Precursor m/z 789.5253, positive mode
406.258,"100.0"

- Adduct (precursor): [2M+Na]+
- Molecular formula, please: C22H33N5O
- Ion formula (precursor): C44H66N10NaO2+
- Major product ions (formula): 406.258 C22H33N5NaO+
- Instrument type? Bruker timsTOF Pro 2
- Which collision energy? 20/40/60 eV combined
- Collision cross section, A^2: 278.8
